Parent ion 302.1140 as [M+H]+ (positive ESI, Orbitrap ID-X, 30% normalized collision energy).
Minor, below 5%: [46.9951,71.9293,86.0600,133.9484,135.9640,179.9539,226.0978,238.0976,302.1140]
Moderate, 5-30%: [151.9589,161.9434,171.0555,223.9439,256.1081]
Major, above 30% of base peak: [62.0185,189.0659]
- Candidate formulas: C15H15N3O4 (+1.6 ppm), C9H21Cl2N5O2 (-1.7 ppm), C13H17F2N3OS (+2.3 ppm), C12H19ClF3NO2 (+3.6 ppm); 19 CHNOPSFCl formulas within 5 ppm
- Identify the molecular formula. C15H15N3O4
- Functional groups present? carboxylic acid, amide, benzene ring, pyrazole
- What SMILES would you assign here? C1OCCC1(NC(=O)c1ccn(-c2ccccc2)n1)C(=O)O
